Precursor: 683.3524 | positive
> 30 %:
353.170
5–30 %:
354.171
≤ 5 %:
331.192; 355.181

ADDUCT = [2M+Na]+
NEUTRAL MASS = 330.1804
FORMULA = C16H22N6O2
FRAGMENTS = 353.170 C16H22N6NaO2+
INSTRUMENT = Bruker timsTOF Pro 2
COLLISION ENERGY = stepped 20/40/60 eV
CCS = 248.4
